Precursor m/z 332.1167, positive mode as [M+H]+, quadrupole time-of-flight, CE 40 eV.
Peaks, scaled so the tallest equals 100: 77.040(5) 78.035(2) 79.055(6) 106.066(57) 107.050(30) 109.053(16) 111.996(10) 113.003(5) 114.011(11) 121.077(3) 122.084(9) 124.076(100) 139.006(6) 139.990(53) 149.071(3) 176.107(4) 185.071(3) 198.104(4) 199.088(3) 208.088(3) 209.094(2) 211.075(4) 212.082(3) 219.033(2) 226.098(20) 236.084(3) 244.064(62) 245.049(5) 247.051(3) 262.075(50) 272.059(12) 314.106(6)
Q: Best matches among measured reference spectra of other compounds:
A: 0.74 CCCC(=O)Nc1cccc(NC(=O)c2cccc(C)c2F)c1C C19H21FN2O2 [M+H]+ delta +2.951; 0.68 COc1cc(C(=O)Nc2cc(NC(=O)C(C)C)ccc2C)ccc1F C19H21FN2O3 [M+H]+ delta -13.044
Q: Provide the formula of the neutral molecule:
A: C17H18ClN3O2
Q: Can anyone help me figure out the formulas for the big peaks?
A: 244.064 C13H11ClN3+; 139.990 C6H3ClNO+; 106.066 C7H8N+
Q: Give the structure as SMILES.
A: O=C(Nc1cc(NC(=O)C(C)C)ccc1C)c1ccncc1Cl
Q: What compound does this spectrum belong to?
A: 3-chloro-N-[2-methyl-5-(2-methylpropanamido)phenyl]pyridine-4-carboxamide
